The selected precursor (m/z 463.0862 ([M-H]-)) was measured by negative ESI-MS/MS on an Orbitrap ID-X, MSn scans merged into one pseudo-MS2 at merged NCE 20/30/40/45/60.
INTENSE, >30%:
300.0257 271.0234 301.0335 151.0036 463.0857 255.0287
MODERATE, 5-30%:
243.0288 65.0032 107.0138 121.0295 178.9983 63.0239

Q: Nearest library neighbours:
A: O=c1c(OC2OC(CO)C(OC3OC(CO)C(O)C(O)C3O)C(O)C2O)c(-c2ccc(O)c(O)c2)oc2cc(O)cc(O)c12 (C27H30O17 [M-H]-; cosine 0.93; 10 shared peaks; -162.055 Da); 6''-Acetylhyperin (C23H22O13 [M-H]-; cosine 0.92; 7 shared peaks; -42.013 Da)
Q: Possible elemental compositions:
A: C15H24ClF2N2O8P (+1.7 ppm), C15H19Cl2F5N6O (+3.7 ppm), C21H20O12 (-4.3 ppm); 207 CHNOPSFCl formulas within 5 ppm
Q: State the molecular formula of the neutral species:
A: C21H20O12
Q: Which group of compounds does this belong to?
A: Flavonoid glycosides
Q: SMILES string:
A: O1C(CO)C(O)C(O)C(O)C1Oc1c(-c2ccc(O)c(O)c2)oc2cc(O)cc(O)c2c1=O
Q: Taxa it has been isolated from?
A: Hypericum perforatum, Malus pumila and others
